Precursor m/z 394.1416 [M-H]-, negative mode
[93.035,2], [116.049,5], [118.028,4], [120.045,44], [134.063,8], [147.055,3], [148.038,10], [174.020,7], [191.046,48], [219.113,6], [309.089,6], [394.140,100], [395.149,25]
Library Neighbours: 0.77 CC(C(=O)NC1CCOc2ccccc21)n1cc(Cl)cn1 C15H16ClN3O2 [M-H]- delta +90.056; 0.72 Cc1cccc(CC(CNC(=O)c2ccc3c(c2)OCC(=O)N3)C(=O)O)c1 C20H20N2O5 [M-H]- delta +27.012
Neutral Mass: 395.1481
Candidate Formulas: C21H21N3O5 (+1.9 ppm), C16H21F4N3O4 (+5.2 ppm), C14H23F6N3OS (+5.8 ppm), C24H23F2NS (-7.7 ppm); 127 CHNOPSFCl formulas within 10 ppm
Formula: C21H21N3O5
Smiles: CCCNC(=O)C1CN(C(=O)Cn2c(=O)oc3ccccc32)c2ccccc2O1
Instrument: Bruker timsTOF Pro 2
Collision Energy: stepped 20/40/60 eV
Ccs: 205.5
